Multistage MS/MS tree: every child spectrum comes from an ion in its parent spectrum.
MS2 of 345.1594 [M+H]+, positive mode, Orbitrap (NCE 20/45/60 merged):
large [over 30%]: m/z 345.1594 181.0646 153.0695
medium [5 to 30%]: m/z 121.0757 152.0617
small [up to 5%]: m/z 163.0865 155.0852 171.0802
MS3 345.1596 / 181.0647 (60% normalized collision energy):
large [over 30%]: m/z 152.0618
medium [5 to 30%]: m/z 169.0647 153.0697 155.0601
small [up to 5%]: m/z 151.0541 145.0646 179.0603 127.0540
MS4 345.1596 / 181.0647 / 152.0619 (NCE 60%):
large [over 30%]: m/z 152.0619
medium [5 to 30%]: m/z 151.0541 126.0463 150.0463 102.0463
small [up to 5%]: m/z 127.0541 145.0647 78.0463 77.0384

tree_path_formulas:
C22H21N2O2+, minus C9H12N2O gives C13H9O+, minus CHO gives C12H8+
Which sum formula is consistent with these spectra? C22H20N2O2
Structure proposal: CC(=O)N(C)c1ccc(NC(=O)c2ccc(-c3ccccc3)cc2)cc1
